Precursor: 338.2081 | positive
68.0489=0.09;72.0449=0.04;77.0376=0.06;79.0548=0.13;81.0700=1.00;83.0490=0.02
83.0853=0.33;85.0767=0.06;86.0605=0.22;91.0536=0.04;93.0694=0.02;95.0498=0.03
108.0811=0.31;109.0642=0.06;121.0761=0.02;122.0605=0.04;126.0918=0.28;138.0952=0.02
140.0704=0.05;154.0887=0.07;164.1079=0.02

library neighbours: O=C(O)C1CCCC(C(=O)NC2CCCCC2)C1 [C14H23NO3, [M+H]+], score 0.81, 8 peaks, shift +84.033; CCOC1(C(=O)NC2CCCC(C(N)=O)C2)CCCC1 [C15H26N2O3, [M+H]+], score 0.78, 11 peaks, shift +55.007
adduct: [M+H]+
formula: C17H27N3O4
groups: amide; alcohol
smiles: NC(=O)C1CCCC(C(=O)NCC2(O)CN(C(=O)C3CCC3)C2)C1
instrument: Bruker timsTOF Pro 2
collision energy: 60 eV
ccs: 175.0
